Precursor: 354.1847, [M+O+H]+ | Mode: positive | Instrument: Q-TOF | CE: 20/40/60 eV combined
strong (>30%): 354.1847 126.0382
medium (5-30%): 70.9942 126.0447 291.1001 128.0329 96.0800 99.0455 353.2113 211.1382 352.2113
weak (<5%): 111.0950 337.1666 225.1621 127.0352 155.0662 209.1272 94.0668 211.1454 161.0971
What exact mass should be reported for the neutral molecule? 337.1824
Formulas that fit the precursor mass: C17H27N3O2S (+0.3 ppm), C25H23N (-1.6 ppm), C14H25F2N3O4 (+3.5 ppm), C14H29Cl2N5 (+7.4 ppm), C14H31N3O2S2 (-9.7 ppm); 29 CHNOPSFCl formulas within 10 ppm
MolecularFormula: C17H27N3O2S
Key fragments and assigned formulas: 209.1272 C11H17N2O2+; 126.0382 C6H8NS+; 99.0455 C5H7O2+; 96.0800 C6H10N+; 94.0668 C6H8N+
Name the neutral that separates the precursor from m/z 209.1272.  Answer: C6H11NOS
SMILES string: CCc1nc(CN2CCC(CNC(=O)C3CCOC3)CC2)cs1
